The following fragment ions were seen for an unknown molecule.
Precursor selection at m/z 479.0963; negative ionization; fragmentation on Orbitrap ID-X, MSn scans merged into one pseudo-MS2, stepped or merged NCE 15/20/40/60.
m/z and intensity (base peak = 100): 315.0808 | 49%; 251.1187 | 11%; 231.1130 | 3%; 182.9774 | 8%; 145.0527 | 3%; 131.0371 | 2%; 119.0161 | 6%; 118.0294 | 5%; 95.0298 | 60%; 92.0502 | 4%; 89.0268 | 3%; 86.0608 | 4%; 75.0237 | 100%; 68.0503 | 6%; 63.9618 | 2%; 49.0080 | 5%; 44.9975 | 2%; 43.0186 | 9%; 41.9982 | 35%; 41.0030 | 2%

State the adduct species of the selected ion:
[M+HCOO]-
Identify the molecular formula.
C17H23FN2O6S2
Structural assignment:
O=C(NCCN1CCOCC1)c1cc(S(=O)(=O)C2CCS(=O)(=O)C2)ccc1F
